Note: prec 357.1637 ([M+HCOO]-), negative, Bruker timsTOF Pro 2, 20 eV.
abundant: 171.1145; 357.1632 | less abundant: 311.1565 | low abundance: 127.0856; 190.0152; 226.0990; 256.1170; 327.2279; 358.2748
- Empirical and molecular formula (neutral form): C16H22F2N2O2
- Which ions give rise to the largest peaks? 311.1565 C16H21F2N2O2-, 171.1145 C8H15N2O2-
- Structure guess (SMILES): CC1CC(NC(=O)NCCc2ccc(F)c(F)c2)CC(C)O1
